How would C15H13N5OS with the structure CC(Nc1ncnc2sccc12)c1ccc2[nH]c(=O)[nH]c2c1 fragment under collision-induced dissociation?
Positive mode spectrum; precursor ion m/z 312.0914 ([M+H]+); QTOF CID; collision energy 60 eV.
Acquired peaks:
major, > 30 %: 161.071 [C9H9N2O+] 152.028 [C6H6N3S+] 133.077 [C8H9N2+] 135.002 [C6H3N2S+] 116.050 106.066 91.055 [C7H7+] 118.065
